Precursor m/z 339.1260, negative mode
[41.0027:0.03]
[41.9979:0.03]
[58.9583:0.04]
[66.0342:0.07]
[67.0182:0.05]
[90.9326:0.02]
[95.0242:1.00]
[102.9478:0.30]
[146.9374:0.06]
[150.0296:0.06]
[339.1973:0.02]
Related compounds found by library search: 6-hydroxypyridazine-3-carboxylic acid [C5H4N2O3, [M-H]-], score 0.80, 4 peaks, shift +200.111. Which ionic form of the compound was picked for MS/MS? [M-H]-. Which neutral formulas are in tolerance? C18H25FOS2 (+0.6 ppm), C18H17FN4O2 (-0.8 ppm), C15H21ClF4N2 (+1.0 ppm), C10H21FN6O4S (+1.1 ppm); 30 CHNOPSFCl formulas within 5 ppm. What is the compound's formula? C18H17FN4O2. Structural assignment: O=C(NCC(Cc1cccc(F)c1)n1cccc1)c1ccc(=O)[nH]n1. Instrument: Orbitrap ID-X. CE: NCE 45%.
